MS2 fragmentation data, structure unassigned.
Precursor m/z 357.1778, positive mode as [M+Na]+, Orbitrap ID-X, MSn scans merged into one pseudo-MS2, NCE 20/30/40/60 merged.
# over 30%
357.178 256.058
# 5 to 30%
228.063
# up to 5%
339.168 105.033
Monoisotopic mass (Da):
334.1893
Parent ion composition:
C18H26N2NaO4+
Label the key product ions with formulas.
256.058 C12H11NNaO4+; 228.063 C11H11NNaO3+
What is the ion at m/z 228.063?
C11H11NNaO3+
The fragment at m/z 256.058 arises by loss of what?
C6H15N
Which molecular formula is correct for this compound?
C18H26N2O4
From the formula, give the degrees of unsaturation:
7
Class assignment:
Organic acids and derivatives > Carboxylic acids and derivatives > Amino acids, peptides, and analogues
Functional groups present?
carboxylic acid; amide; benzene ring
Compound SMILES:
CCCN(CCC)C(=O)C(CCC(=O)O)NC(=O)c1ccccc1
What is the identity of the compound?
proglumide
